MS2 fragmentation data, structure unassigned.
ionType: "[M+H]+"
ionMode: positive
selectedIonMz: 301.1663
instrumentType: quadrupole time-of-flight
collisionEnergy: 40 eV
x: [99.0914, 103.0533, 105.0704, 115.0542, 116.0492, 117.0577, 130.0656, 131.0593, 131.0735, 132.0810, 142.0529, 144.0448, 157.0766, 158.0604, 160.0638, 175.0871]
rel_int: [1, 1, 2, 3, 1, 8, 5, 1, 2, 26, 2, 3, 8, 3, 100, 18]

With [M+H]+ as the ion type, we get M = 301.1663 - 1.0073 = 300.1590.
Formula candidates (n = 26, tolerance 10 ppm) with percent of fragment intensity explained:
C9H20N10S -1.0 ppm, 24%
C16H20N4O2 +1.3 ppm, 97%
C11H21ClN8 +4.2 ppm, 86%
C9H17FN10O +6.5 ppm, 96%
C14H19F3N4 +9.5 ppm, 24%
The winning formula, C16H20N4O2, shows a +1.3 ppm deviation and RDBE 9.
Observed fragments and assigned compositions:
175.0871 C10H11N2O+, loss of C6H10N2O
160.0638 C9H8N2O+, loss of C7H13N2O
158.0604 C10H8NO+, loss of C6H13N3O
157.0766 C10H9N2+, loss of C6H12N2O2
144.0448 C9H6NO+, loss of C7H15N3O
132.0810 C9H10N+, loss of C7H11N3O2
130.0656 C9H8N+, loss of C7H13N3O2
117.0577 C8H7N+, loss of C8H14N3O2
Rough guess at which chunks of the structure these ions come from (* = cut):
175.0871 *CNc1cccc2c1CCNC2=O
160.0638 *Nc1cccc2c1CCNC2=O
144.0448 *c1cccc2c1CCNC2=O
The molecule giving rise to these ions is CCCCc1noc(CNc2cccc3c2CCNC3=O)n1 (C16H20N4O2).
